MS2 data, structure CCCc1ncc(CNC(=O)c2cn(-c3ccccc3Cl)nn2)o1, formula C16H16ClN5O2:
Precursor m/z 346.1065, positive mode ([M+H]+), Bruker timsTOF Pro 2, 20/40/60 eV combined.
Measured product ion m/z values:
# 30-100%
125.0842	150.0112	178.0062	248.0592	346.1070 [C16H17ClN5O2+]
# 5-30%
71.0616 [C3H7N2+]	81.0457 [C4H5N2+]	96.0452 [C5H6NO+]	111.0001 [C6H4Cl+]	123.0002	124.0765 [C7H10NO+]	141.1032 [C7H13N2O+]	167.0824 [C8H11N2O2+]	177.0223	203.0380	231.0325
